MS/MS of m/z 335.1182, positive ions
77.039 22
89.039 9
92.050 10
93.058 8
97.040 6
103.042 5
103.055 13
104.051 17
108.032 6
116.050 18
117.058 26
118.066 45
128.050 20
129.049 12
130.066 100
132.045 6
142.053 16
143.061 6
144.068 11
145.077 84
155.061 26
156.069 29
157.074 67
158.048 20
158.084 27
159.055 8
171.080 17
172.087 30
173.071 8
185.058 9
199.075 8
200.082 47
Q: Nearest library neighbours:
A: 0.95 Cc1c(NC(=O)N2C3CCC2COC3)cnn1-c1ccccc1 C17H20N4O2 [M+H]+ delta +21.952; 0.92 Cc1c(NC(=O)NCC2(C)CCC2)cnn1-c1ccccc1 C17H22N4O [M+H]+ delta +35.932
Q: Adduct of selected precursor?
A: [M+H]+
Q: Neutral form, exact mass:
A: 334.1100
Q: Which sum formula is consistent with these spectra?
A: C15H18N4O3S
Q: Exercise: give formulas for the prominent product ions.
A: 200.082 C11H10N3O+; 172.087 C10H10N3+; 145.077 C9H9N2+
Q: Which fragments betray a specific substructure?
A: 77.039 = phenyl
Q: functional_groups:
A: sulfone, urea, benzene ring, pyrazole
Q: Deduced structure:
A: Cc1c(NC(=O)N2CCS(=O)(=O)CC2)cnn1-c1ccccc1
Q: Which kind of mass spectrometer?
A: Bruker timsTOF Pro 2
Q: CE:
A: 60 eV
Q: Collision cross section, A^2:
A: 184.0
